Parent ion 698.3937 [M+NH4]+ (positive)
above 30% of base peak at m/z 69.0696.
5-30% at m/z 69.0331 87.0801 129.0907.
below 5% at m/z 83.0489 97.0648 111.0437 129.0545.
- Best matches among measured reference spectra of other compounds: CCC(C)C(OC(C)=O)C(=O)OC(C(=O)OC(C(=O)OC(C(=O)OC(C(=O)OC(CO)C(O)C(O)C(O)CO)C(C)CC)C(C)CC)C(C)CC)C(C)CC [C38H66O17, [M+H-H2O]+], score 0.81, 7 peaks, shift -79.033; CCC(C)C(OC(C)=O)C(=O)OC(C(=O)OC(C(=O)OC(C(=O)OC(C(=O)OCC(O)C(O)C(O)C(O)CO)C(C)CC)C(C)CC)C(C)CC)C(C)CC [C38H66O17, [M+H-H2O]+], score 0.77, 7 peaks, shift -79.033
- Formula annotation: C32H56O15
- What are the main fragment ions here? 129.0907 C7H13O2+, 129.0545 C6H9O3+, 111.0437 C6H7O2+, 87.0801 C5H11O+, 83.0489 C5H7O+, 69.0696 C5H9+, 69.0331 C4H5O+
- Can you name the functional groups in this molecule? ester, alcohol
- Elucidated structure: CCC(C)C(OC(C)=O)C(=O)OC(C(=O)OC(C(=O)OC(C(=O)OCC(O)C(O)C(O)C(O)CO)C(C)CC)C(C)CC)C(C)CC
- Instrument: Orbitrap ID-X
- Collision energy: 60% (normalized)
